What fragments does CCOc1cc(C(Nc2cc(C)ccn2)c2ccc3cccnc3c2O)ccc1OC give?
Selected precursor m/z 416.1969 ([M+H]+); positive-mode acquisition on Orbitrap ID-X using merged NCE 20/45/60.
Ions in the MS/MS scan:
**Dominant (over 30%)** 308.129 [C19H18NO3+]
**Intermediate (5 to 30%)** 219.068 / 232.076 [C16H10NO+] / 233.084 [C16H11NO+] / 247.063 / 248.071 [C16H10NO2+] / 248.107 [C17H14NO+] / 262.087 [C17H12NO2+] / 278.082 [C17H12NO3+] / 290.118 [C19H16NO2+]
**Minor (up to 5%)** 119.085 [C9H11+] / 158.060 [C10H8NO+] / 204.081 / 220.076 [C15H10NO+] / 234.092 [C16H12NO+] / 249.079 [C16H11NO2+] / 250.087 [C16H12NO2+] / 261.079 [C17H11NO2+] / 264.066 / 280.098 [C17H14NO3+]
